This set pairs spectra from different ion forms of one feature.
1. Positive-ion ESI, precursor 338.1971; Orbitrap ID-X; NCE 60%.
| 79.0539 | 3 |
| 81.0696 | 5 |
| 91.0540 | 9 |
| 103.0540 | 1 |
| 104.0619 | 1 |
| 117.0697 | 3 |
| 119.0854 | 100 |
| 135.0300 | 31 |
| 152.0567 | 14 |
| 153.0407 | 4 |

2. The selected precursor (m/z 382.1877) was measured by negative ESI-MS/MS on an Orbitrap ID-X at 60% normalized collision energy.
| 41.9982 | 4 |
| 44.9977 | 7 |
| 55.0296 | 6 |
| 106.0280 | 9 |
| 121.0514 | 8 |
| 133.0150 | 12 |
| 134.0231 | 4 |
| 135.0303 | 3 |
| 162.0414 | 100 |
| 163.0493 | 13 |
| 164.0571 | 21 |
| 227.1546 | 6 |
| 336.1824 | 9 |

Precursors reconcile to 337.1898 from 338.1971 as [M+H]+; 337.1895 from 382.1877 as [M+HCOO]-.
Question: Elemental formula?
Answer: C19H23N5O
Question: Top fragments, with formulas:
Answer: from the [M+HCOO]- precursor, 336.1824 C19H22N5O-; 164.0571 C6H6N5O-; 163.0493 C6H5N5O-; 162.0414 C6H4N5O-; 133.0150 C5HN4O-
Question: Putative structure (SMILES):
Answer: c1(C)ccc(C2(CNc3nc4[nH]ncc4c(=O)[nH]3)CCCC2)c(C)c1
